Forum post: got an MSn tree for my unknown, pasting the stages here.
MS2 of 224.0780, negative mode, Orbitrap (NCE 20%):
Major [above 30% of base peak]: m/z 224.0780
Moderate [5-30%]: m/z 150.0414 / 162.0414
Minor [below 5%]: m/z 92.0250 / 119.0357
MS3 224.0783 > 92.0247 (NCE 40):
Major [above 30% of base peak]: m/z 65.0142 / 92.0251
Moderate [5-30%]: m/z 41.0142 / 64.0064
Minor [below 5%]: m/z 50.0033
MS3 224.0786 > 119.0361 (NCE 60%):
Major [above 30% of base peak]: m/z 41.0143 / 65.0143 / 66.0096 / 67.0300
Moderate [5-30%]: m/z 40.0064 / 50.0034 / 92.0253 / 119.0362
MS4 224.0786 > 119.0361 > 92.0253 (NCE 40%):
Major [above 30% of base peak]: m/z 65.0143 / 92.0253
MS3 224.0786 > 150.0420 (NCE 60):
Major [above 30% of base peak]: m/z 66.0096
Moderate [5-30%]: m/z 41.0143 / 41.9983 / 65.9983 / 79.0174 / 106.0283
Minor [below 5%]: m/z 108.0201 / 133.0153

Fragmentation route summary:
C8H10N5O3- -(C3H7NO3)-> C5H3N4- -(CHN)-> C4H2N3-
C8H10N5O3- -(C3H6O2)-> C5H4N5O-
Q: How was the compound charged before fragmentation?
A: [M-H]-
Q: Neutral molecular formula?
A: C8H11N5O3
Q: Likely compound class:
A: Imidazopyrimidines / Purines and purine derivatives
Q: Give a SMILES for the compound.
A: Nc1nc(=O)c2ncn(COCCO)c2[nH]1
Q: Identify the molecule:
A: acyclovir
Q: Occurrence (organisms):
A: Epicoccum nigrum
